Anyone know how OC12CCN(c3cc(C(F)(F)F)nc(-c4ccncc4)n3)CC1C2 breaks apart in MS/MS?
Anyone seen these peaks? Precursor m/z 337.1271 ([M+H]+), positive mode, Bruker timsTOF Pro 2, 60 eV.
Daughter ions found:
79.0418 11
105.0452 53
131.0608 18
149.0327 7 C5H4F3N2+
206.0541 8
213.0521 68
224.0441 13 C10H5F3N3+
226.0595 31 C10H7F3N3+
240.0632 9
241.0698 6 C10H8F3N4+
253.0705 100 C11H8F3N4+
267.0853 13 C12H10F3N4+
